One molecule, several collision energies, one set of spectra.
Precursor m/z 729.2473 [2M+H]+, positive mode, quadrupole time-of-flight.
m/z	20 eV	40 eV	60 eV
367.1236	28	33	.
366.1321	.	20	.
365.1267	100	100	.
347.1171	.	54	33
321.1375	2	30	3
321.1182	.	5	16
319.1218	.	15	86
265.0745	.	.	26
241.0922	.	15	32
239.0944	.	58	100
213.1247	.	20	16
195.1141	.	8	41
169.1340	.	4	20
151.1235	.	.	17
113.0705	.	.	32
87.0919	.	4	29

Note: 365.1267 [C18H22ClN2O4+] is the top peak at low CE, replaced by 239.0944 [C12H16ClN2O+] once the energy is high.
Fragments: 365.1267 C18H22ClN2O4+; 265.0745 C13H14ClN2O2+; 239.0944 C12H16ClN2O+; 213.1247 C10H17N2O3+; 169.1340 C9H17N2O+; 151.1235 C9H15N2+; 113.0705 C5H9N2O+; 87.0919 C4H11N2+
Formula: C18H21ClN2O4
Smiles: O=C(Cc1cccc(Cl)c1)N1CCN(C(=O)C2(C(=O)O)CCC2)CC1
Name: 1-{4-[2-(3-chlorophenyl)acetyl]piperazine-1-carbonyl}cyclobutane-1-carboxylic acid
